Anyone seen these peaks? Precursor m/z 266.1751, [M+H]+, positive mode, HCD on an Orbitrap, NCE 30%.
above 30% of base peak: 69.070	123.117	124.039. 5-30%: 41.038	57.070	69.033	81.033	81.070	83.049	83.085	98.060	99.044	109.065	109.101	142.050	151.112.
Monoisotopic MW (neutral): 265.1678. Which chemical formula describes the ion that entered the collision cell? C15H24NO3+. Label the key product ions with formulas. 151.112 C10H15O+; 142.050 C6H8NO3+; 124.039 C6H6NO2+; 123.117 C9H15+; 83.085 C6H11+; 81.070 C6H9+; 69.070 C5H9+; 57.070 C4H9+. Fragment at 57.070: C4H9+. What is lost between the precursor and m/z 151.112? C5H9NO2. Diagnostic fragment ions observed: 69.070 = prenyl cation, 57.070 = butyl cation. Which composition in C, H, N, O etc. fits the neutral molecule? C15H23NO3. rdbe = 5. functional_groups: carboxylic acid, amide. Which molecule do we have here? (1s,3s)-3-[2,2-dimethyl-3-(2-methylprop-1-en-1-yl)cyclopropaneamido]cyclobutane-1-carboxylic acid. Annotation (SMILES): CC(C)=CC1C(C(=O)NC2CC(C(=O)O)C2)C1(C)C.
